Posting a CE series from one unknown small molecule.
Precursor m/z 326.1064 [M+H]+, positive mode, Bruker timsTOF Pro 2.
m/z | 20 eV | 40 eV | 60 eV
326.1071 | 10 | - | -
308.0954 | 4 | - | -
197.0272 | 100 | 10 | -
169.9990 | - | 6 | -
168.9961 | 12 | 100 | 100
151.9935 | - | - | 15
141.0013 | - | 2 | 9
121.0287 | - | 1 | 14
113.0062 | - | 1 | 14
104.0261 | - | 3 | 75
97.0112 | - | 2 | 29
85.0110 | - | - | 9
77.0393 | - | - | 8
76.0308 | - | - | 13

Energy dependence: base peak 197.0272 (C9H9O3S+) at low CE -> 168.9961 (C7H5O3S+) at high CE.
Molecular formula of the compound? C15H19NO5S. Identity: 1-[2-(ethanesulfonyl)benzoyl]piperidine-3-carboxylic acid. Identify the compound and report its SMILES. CCS(=O)(=O)c1ccccc1C(=O)N1CCCC(C(=O)O)C1.
